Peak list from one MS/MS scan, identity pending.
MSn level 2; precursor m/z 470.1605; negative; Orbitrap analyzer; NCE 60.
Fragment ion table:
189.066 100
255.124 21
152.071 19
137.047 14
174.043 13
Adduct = [M+Cl]-
Formula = C23H25N5O4
Smiles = COc1cc(NC(=O)Nc2cccc(-c3ccc(N4CCOCC4)nn3)c2)cc(OC)c1
Name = 3-(3,5-DIMETHOXYPHENYL)-1-{3-[6-(MORPHOLIN-4-YL)PYRIDAZIN-3-YL]PHENYL}UREA
